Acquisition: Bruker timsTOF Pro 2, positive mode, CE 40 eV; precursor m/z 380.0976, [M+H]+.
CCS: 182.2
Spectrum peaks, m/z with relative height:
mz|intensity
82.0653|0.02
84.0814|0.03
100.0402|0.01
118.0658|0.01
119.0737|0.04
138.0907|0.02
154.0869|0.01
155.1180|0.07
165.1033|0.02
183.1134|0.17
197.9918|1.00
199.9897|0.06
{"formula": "C17H22BrN3O2", "groups": "amide; lactam; primary amine; benzene ring; pyrrolidine; aryl bromide", "smiles": "Cc1cc(N2CC(C(=O)N3CCC(CN)C3)CC2=O)ccc1Br", "name": "4-[3-(aminomethyl)pyrrolidine-1-carbonyl]-1-(4-bromo-3-methylphenyl)pyrrolidin-2-one"}
